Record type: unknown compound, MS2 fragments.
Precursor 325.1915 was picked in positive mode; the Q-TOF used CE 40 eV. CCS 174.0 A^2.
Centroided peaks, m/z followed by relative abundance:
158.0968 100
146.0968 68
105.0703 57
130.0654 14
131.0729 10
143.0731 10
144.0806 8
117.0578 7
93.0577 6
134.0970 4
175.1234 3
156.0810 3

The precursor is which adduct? [M+H]+. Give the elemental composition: C20H24N2O2. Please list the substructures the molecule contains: amide, alcohol, benzene ring, pyridine, piperidine. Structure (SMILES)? CC(C(=O)N1CCC(O)(Cc2ccccn2)CC1)c1ccccc1. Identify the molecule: (2R)-1-{4-hydroxy-4-[(pyridin-2-yl)methyl]piperidin-1-yl}-2-phenylpropan-1-one.
